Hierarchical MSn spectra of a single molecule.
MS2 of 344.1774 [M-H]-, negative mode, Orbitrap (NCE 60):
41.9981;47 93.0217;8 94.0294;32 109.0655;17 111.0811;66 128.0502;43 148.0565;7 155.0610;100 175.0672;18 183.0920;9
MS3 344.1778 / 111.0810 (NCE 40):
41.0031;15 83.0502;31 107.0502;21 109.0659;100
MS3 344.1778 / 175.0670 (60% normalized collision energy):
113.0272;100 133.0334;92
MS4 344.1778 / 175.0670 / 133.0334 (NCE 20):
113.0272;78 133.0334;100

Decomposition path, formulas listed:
C19H23FN3O2-, minus C12H12FN3O gives C7H11O-
C19H23FN3O2-, minus C9H15NO2 gives C10H8FN2-, minus C2H4N gives C8H4FN-
Question: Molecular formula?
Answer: C19H24FN3O2
Question: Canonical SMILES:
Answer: Cn1cc(-c2ccc(F)c(C(=O)NCC3(C)CCCCC3O)c2)cn1
